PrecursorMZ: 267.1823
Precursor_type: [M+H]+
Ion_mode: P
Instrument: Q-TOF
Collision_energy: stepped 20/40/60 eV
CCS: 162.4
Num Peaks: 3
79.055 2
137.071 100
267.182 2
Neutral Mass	266.1743
Formula	C13H22N4O2
Groups	amide, alcohol, tertiary amine, pyrrolidine, pyrazole
Smiles	Cc1nn(C)c(C)c1C(=O)N1CC(O)C(N(C)C)C1
